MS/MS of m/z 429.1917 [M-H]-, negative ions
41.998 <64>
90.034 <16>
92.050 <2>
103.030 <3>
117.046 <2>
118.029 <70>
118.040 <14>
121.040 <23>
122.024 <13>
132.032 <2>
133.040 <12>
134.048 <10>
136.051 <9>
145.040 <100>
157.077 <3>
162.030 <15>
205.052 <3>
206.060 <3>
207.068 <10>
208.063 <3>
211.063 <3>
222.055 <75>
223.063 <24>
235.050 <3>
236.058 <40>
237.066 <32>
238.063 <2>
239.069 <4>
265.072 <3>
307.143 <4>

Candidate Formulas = C22H32F2O4S (+0.1 ppm), C10H24F6N10O2 (+0.4 ppm), C12H28ClF5N8O (-1.2 ppm), C22H30ClF3N2O (-2.1 ppm), C25H26N4O3 (-3.5 ppm); 68 CHNOPSFCl formulas within 5 ppm
Formula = C25H26N4O3
Fragments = 237.066 C14H9N2O2-; 236.058 C14H8N2O2-; 222.055 C14H8NO2-; 145.040 C8H5N2O-; 121.040 C6H5N2O-; 118.029 C7H4NO-; 90.034 C6H4N-; 41.998 CNO-
Diagnostic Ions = 41.998 = cyanate
Smiles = CCCCCOc1ccc(C2Nc3ccccc3C(=O)N2NC(=O)c2ccncc2)cc1
Name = N-(4-oxo-2-[4-(pentyloxy)phenyl]-1,4-dihydro-3(2H)-quinazolinyl)isonicotinamide
Instrument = Orbitrap ID-X
Collision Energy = 60% (normalized)
